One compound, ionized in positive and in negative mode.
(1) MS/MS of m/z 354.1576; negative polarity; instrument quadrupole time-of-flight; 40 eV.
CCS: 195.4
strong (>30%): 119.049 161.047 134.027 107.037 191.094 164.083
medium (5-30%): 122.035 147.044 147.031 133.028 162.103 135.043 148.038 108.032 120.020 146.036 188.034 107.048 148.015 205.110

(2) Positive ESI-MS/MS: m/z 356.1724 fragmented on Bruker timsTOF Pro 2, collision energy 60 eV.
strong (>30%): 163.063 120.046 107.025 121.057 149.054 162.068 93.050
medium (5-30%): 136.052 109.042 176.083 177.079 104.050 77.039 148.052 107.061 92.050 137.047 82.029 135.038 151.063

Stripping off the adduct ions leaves 355.1649 from 354.1576 as [M-H]-, 355.1651 from 356.1724 as [M+H]+.
{"formula": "C18H21N5O3", "fragments": "from the [M-H]- precursor, 191.094 C9H11N4O-, 161.047 C7H5N4O-, 147.044 C9H7O2-, 122.035 C5H4N3O-, 119.049 C8H7O-", "smiles": "n1cnc(N(CCC)CC(=O)Nc2ccccc2OC)c2c(C)noc12"}
